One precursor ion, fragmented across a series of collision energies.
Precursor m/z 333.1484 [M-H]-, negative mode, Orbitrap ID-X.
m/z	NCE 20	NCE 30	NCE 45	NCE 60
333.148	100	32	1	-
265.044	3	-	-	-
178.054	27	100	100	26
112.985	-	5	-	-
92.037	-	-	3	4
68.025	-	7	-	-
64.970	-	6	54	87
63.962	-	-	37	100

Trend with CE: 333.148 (C14H25N2O5S-) dominant early, 63.962 (O2S-) dominant late.
1. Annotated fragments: 178.054 C6H12NO3S-; 64.970 HO2S-; 63.962 O2S-
2. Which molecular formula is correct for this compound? C14H26N2O5S
3. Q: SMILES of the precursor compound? CC1(C)CCN(S(=O)(=O)N2CCOC(C)(C)C2)C(C(=O)O)C1
